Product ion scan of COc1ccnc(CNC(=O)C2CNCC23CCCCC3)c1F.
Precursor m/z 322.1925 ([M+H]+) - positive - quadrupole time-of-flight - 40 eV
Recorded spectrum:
{157.078, 999}; {138.129, 875}; {140.051, 626}; {166.123, 573}; {95.086, 229}; {169.078, 195}; {137.097, 160}; {109.102, 132};
{112.113, 97}; {304.183, 86}; {128.051, 51}; {158.062, 42}; {119.088, 41}; {93.071, 39}; {91.056, 24}; {79.056, 21}
Collision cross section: 180.8
